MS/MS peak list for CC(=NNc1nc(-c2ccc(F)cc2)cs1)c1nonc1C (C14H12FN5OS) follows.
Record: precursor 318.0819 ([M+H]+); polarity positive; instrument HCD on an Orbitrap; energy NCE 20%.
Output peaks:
126.0661	300
152.0091	43
193.0230	999
194.0308	568
234.0497	25
261.0604	271
277.0556	53
318.0822	445
